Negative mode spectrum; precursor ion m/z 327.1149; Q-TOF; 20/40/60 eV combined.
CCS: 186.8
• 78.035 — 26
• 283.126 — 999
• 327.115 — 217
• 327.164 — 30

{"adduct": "[M-H]-", "formula": "C18H17FN2O3", "precursor_ion": "C18H16FN2O3-", "fragments": "283.126 C17H16FN2O-", "neutral_losses": "CO2 (carbon dioxide) to 283.126", "rdbe": "11", "smiles": "O=C(NCC1(c2ccc(F)cc2)CCC1)c1ccc(C(=O)O)nc1", "name": "5-({[1-(4-fluorophenyl)cyclobutyl]methyl}carbamoyl)pyridine-2-carboxylic acid"}
